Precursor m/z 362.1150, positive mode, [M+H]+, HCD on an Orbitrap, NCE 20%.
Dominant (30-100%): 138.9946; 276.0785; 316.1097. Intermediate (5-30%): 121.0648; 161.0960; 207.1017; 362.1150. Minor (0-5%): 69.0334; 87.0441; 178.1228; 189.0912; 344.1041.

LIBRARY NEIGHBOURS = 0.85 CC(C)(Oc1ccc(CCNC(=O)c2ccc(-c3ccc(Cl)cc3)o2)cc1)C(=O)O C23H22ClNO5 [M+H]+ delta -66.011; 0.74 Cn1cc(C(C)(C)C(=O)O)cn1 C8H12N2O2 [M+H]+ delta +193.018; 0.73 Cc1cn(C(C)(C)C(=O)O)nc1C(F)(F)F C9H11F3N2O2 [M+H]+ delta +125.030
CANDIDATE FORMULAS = C19H20ClNO4 (-1.0 ppm), C15H18F3N3O2S (+1.5 ppm), C11H20N7O3PS (-2.4 ppm), C13H29ClNO2PS2 (+3.2 ppm); 48 CHNOPSFCl formulas within 5 ppm
FORMULA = C19H20ClNO4
FRAGMENTS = 316.1097 C18H19ClNO2+; 276.0785 C15H15ClNO2+; 138.9946 C7H4ClO+
NEUTRAL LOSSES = CH2O2 (formic acid (or H2O + CO)) to 316.1097
SMILES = CC(C)(Oc1ccc(CCNC(=O)c2ccc(Cl)cc2)cc1)C(=O)O
NAME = bezafibrate
